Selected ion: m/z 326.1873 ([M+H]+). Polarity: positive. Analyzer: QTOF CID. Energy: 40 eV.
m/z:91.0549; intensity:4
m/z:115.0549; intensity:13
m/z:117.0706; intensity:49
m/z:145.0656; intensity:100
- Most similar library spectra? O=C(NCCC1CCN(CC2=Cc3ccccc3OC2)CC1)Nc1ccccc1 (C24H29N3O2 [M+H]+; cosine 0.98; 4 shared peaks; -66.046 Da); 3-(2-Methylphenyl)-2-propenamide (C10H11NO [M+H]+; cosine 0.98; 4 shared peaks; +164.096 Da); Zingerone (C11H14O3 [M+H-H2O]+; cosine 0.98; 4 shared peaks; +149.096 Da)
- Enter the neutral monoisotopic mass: 325.1790
- Which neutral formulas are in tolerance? C14H26F3N3S (+0.2 ppm), C9H24FN9OS (-2.6 ppm), C19H23N3O2 (+3.1 ppm), C14H24ClN7 (+5.7 ppm), C16H27N3O2S (-7.3 ppm); 27 CHNOPSFCl formulas within 10 ppm
- Assigned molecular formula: C19H23N3O2
- Precursor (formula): C19H24N3O2+
- Main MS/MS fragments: 145.0656 C10H9O+; 117.0706 C9H9+; 115.0549 C9H7+; 91.0549 C7H7+
- Which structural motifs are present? amide, benzene ring, pyrazole
- Write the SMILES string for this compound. CCn1cc(C2OCCC2NC(=O)c2cccc3c2CCC3)cn1
